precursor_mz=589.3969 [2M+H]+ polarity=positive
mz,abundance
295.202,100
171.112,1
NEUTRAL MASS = 294.1943
FORMULA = C16H26N2O3
GROUPS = lactone; amide; tertiary amine; piperazine
SMILES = O=C1OCCC1N1CCN(C(=O)CC2CCCCC2)CC1
INSTRUMENT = Bruker timsTOF Pro 2
COLLISION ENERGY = 20 eV
CCS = 248.8
